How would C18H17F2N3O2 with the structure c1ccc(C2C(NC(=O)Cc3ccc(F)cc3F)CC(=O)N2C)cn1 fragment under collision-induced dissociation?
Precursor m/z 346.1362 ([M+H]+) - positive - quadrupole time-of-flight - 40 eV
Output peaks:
175.087 / 999; 118.066 / 149; 147.093 / 149; 127.036 / 104 "C7H5F2+"; 135.093 / 69; 161.072 / 65; 133.077 / 42; 192.114 / 41; 132.071 / 40; 117.058 / 28; 91.056 / 27; 116.050 / 26; 119.064 / 25; 134.061 / 24; 146.061 / 21
CCS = 184.1
